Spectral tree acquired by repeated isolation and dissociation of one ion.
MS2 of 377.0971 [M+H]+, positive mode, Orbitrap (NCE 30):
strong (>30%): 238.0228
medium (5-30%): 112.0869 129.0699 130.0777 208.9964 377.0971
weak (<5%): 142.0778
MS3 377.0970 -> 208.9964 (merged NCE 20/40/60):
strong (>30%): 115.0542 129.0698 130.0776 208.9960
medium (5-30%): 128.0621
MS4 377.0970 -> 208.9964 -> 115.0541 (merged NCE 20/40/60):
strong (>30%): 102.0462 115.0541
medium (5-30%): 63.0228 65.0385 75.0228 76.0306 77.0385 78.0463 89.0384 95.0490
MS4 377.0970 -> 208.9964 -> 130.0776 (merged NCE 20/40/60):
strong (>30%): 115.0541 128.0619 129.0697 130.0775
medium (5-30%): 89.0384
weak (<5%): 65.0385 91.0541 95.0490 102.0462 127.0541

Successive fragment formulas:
C17H22BrN4O+ -(C7H12N4O)-> C10H10Br+ -(CH3Br)-> C9H7+
C17H22BrN4O+ -(C7H12N4O)-> C10H10Br+ -(Br)-> C10H10+
Question: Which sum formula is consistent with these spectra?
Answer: C17H21BrN4O
Question: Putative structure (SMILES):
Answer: Cc1n[nH]c(C)c1NC(=O)CN1CCCC1c1cccc(Br)c1
